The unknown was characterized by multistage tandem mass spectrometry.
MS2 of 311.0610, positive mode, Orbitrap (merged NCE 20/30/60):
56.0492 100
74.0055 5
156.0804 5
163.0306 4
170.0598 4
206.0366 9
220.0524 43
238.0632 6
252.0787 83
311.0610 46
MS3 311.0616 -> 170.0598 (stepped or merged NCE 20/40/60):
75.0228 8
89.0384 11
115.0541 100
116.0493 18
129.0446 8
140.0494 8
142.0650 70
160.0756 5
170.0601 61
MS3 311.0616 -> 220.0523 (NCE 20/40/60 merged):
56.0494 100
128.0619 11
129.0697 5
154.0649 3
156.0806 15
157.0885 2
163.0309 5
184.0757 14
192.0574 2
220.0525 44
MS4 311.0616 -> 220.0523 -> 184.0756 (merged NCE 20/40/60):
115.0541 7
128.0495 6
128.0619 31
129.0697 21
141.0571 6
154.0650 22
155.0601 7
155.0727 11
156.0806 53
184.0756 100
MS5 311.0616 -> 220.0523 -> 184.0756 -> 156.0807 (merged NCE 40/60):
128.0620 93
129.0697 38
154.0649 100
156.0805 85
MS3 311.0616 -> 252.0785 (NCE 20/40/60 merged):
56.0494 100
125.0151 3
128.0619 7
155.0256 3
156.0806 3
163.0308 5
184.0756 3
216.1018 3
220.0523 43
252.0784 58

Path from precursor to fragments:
C14H16ClN2O2S+ -(C3H8ClNOS)-> C11H8NO+
C14H16ClN2O2S+ -(C2H5NOS)-> C12H11ClNO+ -(ClH)-> C12H10NO+ -(CO)-> C11H10N+
C14H16ClN2O2S+ -(CHNS)-> C13H15ClNO2+
Q: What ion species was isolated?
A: [M+H]+
Q: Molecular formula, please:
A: C14H15ClN2O2S
Q: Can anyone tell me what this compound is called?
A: methyl 4-(2-chlorophenyl)-1,6-dimethyl-2-thioxo-1,2,3,4-tetrahydro-5-pyrimidinecarboxylate
Q: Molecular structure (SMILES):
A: COC(=O)C1=C(C)N(C)C(=S)NC1c1ccccc1Cl
